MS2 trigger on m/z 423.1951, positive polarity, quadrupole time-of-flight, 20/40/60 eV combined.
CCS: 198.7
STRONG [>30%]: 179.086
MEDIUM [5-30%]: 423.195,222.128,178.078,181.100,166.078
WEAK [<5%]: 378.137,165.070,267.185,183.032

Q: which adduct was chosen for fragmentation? [M+H]+
Formula: C24H27ClN4O
Enter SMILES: CC(NCc1ccccc1-c1ccc(CN(C)C)cc1)C(=O)Nc1ccc(Cl)cn1
